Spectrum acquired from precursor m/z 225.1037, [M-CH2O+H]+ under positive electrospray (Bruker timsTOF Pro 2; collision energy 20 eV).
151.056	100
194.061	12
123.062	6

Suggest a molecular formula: C12H15FN2O3
2D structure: CNC(=O)NCCc1cc(F)cc2c1OCOC2
